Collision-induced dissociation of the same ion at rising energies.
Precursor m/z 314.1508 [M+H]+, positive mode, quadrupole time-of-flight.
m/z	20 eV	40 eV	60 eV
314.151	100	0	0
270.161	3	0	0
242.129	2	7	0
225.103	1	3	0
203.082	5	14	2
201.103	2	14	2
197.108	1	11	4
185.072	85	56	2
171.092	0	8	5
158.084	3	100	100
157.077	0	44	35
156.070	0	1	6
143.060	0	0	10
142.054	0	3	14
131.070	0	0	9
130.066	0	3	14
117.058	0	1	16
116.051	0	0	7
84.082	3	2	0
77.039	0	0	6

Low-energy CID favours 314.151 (C17H20N3O3+), whereas high-energy CID favours 158.084 (C10H10N2+).
Question: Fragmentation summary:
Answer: 185.072 C11H9N2O+, 158.084 C10H10N2+, 157.077 C10H9N2+, 142.054 C9H6N2+
Question: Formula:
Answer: C17H19N3O3
Question: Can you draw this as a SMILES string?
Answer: Cc1nc2ccc(C(=O)N(C3CC3)C(C)C(=O)O)cc2nc1C
